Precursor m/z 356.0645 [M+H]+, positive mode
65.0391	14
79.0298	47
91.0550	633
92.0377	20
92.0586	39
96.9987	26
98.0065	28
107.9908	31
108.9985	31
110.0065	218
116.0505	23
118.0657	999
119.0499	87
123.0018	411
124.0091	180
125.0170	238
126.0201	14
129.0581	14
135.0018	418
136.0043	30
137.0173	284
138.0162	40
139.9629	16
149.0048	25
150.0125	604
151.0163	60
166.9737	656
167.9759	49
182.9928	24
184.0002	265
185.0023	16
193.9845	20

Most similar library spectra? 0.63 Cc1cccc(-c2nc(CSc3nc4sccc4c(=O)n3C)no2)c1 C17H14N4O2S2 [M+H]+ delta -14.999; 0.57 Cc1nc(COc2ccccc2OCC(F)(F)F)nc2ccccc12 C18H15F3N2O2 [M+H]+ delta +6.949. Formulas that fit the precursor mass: C14H10N7O3P (-3.0 ppm), C16H13N5OS2 (+3.0 ppm), C13H19Cl2NO6 (-4.8 ppm), C12H16ClF6NS (-6.7 ppm); 127 CHNOPSFCl formulas within 10 ppm. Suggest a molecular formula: C16H13N5OS2. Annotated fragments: 166.9737 C6H3N2S2+, 150.0125 C6H4N3S+, 137.0173 C6H5N2S+, 135.0018 C6H3N2S+, 91.0550 C7H7+. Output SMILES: Cc1cccc(-c2nc(CSc3nc(N)c4ccsc4n3)no2)c1. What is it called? 2-({[5-(3-methylphenyl)-1,2,4-oxadiazol-3-yl]methyl}sulfanyl)thieno[2,3-d]pyrimidin-4-amine. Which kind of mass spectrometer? Bruker timsTOF Pro 2. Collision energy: 60 eV. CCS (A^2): 181.5.
